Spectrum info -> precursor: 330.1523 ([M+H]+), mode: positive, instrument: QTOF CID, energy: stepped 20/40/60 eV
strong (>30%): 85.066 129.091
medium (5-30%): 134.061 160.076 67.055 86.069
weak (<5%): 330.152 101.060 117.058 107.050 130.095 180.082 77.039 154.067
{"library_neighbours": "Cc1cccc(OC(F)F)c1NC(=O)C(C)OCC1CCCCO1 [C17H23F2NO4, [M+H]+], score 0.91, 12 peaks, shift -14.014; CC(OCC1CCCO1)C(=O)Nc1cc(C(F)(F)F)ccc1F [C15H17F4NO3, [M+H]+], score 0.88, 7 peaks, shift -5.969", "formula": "C16H21F2NO4", "fragments": "160.076 C10H10NO+, 129.091 C7H13O2+, 101.060 C5H9O2+, 85.066 C5H9O+, 67.055 C5H7+", "groups": "amide; benzene ring", "smiles": "Cc1cccc(OC(F)F)c1NC(=O)C(C)OCC1CCCO1"}
